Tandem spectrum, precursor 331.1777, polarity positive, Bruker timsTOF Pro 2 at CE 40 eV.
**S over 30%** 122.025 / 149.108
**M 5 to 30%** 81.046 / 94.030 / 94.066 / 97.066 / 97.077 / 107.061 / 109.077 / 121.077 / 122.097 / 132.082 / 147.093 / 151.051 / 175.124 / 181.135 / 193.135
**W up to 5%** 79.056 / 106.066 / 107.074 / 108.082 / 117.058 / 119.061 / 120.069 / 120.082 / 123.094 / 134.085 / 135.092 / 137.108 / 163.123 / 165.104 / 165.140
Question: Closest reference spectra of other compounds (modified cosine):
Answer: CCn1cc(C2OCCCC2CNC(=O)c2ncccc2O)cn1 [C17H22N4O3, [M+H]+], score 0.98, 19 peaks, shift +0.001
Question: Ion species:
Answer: [M+H-H2O]+
Question: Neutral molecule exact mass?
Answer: 348.1798
Question: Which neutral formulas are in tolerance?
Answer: C12H27F3N4O2S (+0.9 ppm), C17H30ClFN2S (+2.2 ppm), C17H24N4O4 (+3.5 ppm), C14H28N4O4S (-6.1 ppm); 40 CHNOPSFCl formulas within 10 ppm
Question: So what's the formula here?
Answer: C17H24N4O4
Question: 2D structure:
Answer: Cn1ncc(C(=O)O)c1C(=O)N1CCCC(C(=O)N2CCCCC2)C1
